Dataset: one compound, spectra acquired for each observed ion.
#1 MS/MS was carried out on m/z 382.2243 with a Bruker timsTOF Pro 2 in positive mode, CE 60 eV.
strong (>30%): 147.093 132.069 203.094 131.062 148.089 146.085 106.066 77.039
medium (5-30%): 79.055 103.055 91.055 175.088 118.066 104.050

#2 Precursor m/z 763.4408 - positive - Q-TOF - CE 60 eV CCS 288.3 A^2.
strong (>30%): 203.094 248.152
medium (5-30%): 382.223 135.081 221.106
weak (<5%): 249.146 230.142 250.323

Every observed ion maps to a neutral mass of 381.2170 from 382.2243 as [M+H]+; 381.2168 from 763.4408 as [2M+H]+.
formula	C21H27N5O2
fragments	from the [2M+H]+ precursor, 382.223 C21H28N5O2+; 248.152 C12H18N5O+; 203.094 C10H11N4O+; 135.081 C9H11O+
smiles	CCN(C(=O)c1cc(-c2c(C)nn(C)c2C)n[nH]1)C(C)c1cccc(OC)c1
name	N-ethyl-N-[1-(3-methoxyphenyl)ethyl]-1',3',5'-trimethyl-1H,1'H-[3,4'-bipyrazole]-5-carboxamide
